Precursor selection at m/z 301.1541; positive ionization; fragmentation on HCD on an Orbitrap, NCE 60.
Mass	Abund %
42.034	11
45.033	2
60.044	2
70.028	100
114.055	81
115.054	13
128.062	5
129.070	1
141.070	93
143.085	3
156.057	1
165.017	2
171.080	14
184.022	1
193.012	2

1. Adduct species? [M+H]+
2. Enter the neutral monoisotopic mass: 300.1474
3. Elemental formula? C17H20N2O3
4. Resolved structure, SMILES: COc1ccc2ccccc2c1CNC(=O)N1CCOCC1
5. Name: N-[(2-methoxynaphthalen-1-yl)methyl]morpholine-4-carboxamide
